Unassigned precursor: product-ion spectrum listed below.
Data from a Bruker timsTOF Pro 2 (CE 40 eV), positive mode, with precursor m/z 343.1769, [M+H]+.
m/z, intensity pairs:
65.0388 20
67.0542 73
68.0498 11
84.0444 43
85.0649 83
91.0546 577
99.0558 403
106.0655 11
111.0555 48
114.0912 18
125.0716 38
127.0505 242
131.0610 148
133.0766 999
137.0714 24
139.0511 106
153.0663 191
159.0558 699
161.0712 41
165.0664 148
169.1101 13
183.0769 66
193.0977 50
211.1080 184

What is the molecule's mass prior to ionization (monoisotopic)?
342.1692
Which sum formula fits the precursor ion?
C18H23N4O3+
What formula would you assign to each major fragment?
159.0558 C9H7N2O+; 133.0766 C8H9N2+; 91.0546 C7H7+
How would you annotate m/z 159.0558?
C9H7N2O+
If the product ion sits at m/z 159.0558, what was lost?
C9H16N2O2
Deduce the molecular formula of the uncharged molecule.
C18H22N4O3
What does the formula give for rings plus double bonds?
10
What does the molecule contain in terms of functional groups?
lactam, aniline nitrogen, benzene ring
In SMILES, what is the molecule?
Cc1ccc(-c2noc(NC3CCN(C4CCOCC4)C3=O)n2)cc1
